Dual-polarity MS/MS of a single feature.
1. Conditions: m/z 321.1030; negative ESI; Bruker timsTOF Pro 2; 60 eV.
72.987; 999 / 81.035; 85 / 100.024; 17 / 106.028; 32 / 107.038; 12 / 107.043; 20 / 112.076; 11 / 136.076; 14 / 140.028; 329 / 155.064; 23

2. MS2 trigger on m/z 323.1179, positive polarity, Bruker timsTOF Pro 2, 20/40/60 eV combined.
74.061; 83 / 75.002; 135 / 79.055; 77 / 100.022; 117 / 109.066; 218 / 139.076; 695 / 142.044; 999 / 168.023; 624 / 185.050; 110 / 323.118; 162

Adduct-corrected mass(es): 322.1103 from 321.1030 as [M-H]-; 322.1106 from 323.1179 as [M+H]+.
1. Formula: C14H18N4O3S
2. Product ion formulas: from the [M-H]- precursor, 140.028 C5H6N3S-, 81.035 C5H5O-
3. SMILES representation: COCC(NC(=O)Nc1nnc(C2CC2)s1)c1ccc(C)o1
